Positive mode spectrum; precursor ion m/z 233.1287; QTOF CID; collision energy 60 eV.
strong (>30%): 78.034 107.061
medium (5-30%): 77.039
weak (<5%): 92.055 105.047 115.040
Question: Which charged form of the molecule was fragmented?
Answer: [M+H-H2O]+
Question: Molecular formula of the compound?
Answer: C13H18N2O3
Question: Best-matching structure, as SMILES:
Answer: O=C(O)C(CNc1ccccn1)C1CCOCC1
